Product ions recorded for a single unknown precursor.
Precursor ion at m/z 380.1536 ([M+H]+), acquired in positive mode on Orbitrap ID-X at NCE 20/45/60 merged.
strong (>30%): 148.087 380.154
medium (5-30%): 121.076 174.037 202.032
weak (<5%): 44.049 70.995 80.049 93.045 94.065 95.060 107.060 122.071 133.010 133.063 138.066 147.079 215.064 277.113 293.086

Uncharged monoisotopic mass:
379.1467
Elemental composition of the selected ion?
C20H22N5OS+
Annotate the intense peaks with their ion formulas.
202.032 C11H8NOS+; 174.037 C10H8NS+; 148.087 C8H10N3+; 122.071 C6H8N3+; 121.076 C7H9N2+; 93.045 C5H5N2+; 80.049 C5H6N+
Fragment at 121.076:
C7H9N2+
Precursor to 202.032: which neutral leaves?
C9H14N4
Suggest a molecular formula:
C20H21N5OS
Double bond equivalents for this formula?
13
Structure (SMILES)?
Cc1ccc(N2CC(N(C)C(=O)c3sc(-c4ccccc4)nc3C)C2)nn1
